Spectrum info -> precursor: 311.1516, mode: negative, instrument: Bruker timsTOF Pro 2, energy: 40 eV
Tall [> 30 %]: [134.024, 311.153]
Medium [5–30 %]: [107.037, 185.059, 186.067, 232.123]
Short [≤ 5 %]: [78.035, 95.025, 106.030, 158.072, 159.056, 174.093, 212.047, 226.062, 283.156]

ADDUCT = [M-H]-
FORMULA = C17H20N4O2
SMILES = O=C(CC1CCNCC1)Nc1ccc(Oc2cnccn2)cc1
